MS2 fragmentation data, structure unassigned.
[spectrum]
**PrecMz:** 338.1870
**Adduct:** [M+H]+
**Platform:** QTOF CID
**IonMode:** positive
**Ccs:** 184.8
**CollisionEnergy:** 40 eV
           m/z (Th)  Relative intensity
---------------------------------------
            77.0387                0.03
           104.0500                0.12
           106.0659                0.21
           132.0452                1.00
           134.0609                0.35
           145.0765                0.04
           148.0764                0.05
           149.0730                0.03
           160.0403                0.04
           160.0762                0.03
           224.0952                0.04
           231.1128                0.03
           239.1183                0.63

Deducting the [M+H]+ adduct from the precursor gives 338.1870 - 1.0073 = 337.1797 Da.
A 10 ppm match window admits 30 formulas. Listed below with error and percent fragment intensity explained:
C17H24FN3O3 -1.3 ppm, 74%
C20H23N3O2 +2.1 ppm, 99%
C15H24ClN7 +4.6 ppm, 76%
C13H20FN9O +6.6 ppm, 97%
C17H27N3O2S -7.9 ppm, 73%
The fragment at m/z 160.0403 argues against C13H20FN9O, since only C20H23N3O2 gives a fit, namely C9H6NO2+.
best_formula=C20H23N3O2 ppm_error=+2.1 rdbe=11
Key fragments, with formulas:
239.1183 C15H15N2O+, loss of C5H9NO
224.0952 C14H12N2O+, loss of C6H12NO
160.0403 C9H6NO2+, loss of C11H18N2
148.0764 C9H10NO+, loss of C11H14N2O
145.0765 C9H9N2+, loss of C11H15NO2
134.0609 C8H8NO+, loss of C12H16N2O
132.0452 C8H6NO+, loss of C12H18N2O
106.0659 C7H8N+, loss of C13H16N2O2
104.0500 C7H6N+, loss of C13H18N2O2
Answer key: 3-({[(cyclopropylmethyl)carbamoyl]methyl}amino)-N-methyl-N-phenylbenzamide (C20H23N3O2); SMILES CN(C(=O)c1cccc(NCC(=O)NCC2CC2)c1)c1ccccc1
